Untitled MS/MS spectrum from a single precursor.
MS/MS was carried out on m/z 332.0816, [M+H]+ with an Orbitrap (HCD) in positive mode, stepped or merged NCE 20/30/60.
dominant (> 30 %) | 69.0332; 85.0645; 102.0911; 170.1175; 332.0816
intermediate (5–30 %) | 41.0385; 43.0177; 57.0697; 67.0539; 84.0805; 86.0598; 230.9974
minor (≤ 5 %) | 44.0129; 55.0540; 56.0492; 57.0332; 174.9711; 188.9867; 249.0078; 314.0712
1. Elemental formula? C15H19Cl2NO3
2. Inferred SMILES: O=C(CCCOc1ccc(Cl)cc1Cl)NCC1CCCO1
